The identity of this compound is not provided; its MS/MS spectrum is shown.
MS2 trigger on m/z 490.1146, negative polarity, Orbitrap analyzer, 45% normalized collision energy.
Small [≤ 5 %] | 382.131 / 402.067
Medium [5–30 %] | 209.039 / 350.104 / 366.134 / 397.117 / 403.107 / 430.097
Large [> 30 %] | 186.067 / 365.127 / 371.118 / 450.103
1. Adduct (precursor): [M-H]-
2. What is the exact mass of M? 491.1239
3. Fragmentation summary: 450.103 C22H17FN5O3S-, 430.097 C22H16N5O3S-
4. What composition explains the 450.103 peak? C22H17FN5O3S-
5. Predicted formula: C22H20F3N5O3S
6. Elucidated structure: N(Cc1cccc(S(C)(=O)=O)c1)c1nc(Nc2ccc3c(c2)CCC(=O)N3)ncc1C(F)(F)F
